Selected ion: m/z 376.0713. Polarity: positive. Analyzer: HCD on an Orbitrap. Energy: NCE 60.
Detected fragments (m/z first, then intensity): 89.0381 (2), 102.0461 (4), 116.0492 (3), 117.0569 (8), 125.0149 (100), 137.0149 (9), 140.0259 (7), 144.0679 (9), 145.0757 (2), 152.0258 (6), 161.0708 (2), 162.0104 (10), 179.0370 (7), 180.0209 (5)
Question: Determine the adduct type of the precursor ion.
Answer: [M+H]+
Question: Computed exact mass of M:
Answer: 375.0654
Question: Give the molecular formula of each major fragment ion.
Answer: 140.0259 C7H7ClN+, 125.0149 C7H6Cl+, 117.0569 C8H7N+
Question: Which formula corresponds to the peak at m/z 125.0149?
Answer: C7H6Cl+
Question: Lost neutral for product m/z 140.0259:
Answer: C10H9ClN4O
Question: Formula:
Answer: C17H15Cl2N5O
Question: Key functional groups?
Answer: amide, aniline nitrogen, benzene ring, aryl chloride
Question: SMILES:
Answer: Cc1ccc(NC(=O)c2nnn(Cc3ccccc3Cl)c2N)c(Cl)c1
